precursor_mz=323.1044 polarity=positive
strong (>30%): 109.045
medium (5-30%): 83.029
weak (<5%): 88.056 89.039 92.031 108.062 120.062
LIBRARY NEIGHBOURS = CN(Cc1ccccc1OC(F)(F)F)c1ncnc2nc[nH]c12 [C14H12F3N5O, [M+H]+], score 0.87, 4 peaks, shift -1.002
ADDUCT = [M+H]+
FORMULA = C13H17F3N2O2S
FRAGMENTS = 109.045 C7H6F+, 83.029 C5H4F+
SMILES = C(c1cccc(F)c1)S(=O)(=O)N1CCN(CC(F)F)CC1
INSTRUMENT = Bruker timsTOF Pro 2
COLLISION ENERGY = 60 eV
CCS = 168.2
